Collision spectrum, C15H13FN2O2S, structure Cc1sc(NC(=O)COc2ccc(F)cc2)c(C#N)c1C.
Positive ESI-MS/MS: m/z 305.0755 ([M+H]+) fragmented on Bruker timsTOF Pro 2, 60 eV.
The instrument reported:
big peaks (over 30%) | 95.0299 [C6H4F+]
mid-size peaks (5 to 30%) | 74.0154 [C6H2+] 75.0237 77.0384 [C6H5+] 97.0105 97.0451 [C6H6F+] 118.0537 136.0226 138.0381 150.0378 151.0336 165.0487
small peaks (up to 5%) | 80.0500 104.0500 [C7H6N+] 109.0112 [C6H5S+] 122.0061 [C6H4NS+] 123.0374 131.0623 137.0177
Collision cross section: 171.1
